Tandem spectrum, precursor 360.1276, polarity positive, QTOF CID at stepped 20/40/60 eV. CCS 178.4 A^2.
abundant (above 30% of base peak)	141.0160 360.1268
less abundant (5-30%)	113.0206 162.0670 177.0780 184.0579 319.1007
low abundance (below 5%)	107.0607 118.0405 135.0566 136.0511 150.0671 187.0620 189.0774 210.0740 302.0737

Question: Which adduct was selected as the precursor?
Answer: [M+H]+
Question: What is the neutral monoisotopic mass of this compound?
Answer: 359.1194
Question: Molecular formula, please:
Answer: C17H15F2N5O2
Question: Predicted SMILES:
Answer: Cc1noc2ncnc(N3CCN(C(=O)c4c(F)cccc4F)CC3)c12
